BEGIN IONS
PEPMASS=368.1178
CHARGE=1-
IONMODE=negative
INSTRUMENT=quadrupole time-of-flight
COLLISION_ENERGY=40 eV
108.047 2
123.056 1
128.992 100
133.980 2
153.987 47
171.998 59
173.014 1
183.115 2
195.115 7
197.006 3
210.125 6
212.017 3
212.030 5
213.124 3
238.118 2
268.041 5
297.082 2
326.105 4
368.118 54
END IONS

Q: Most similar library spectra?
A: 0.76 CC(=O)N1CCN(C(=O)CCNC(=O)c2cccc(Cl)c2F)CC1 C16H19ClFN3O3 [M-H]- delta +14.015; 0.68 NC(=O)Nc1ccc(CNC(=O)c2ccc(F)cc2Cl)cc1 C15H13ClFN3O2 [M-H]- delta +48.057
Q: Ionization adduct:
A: [M-H]-
Q: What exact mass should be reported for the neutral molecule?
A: 369.1255
Q: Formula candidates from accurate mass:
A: C17H21ClFN3O3 (-1.3 ppm), C10H18ClF2N9O2 (+2.9 ppm), C16H16ClN9 (+9.1 ppm); 90 CHNOPSFCl formulas within 10 ppm
Q: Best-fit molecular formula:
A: C17H21ClFN3O3
Q: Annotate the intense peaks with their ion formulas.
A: 212.030 C10H8ClFNO-; 210.125 C10H16N3O2-; 171.998 C7H4ClFNO-; 153.987 C7H2ClFN-; 128.992 C6H3ClF-
Q: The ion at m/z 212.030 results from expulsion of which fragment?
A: C7H12N2O2
Q: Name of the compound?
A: 3-chloro-5-fluoro-N-{1-[2-(morpholin-4-yl)ethyl]-5-oxopyrrolidin-3-yl}benzamide
Q: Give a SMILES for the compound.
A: O=C(NC1CC(=O)N(CCN2CCOCC2)C1)c1cc(F)cc(Cl)c1
